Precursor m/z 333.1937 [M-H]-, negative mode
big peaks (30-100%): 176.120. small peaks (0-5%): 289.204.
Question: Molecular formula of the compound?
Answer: C17H26N4O3
Question: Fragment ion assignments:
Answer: 289.204 C16H25N4O-, 176.120 C10H14N3-
Question: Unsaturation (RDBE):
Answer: 7
Question: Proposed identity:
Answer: (2R)-4-methyl-2-{[2-(4-methylpiperazin-1-yl)pyridin-4-yl]formamido}pentanoic acid
Question: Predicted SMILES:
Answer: CC(C)CC(NC(=O)c1ccnc(N2CCN(C)CC2)c1)C(=O)O
Question: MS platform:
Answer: Bruker timsTOF Pro 2
Question: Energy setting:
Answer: 40 eV
Question: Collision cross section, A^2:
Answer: 194.2
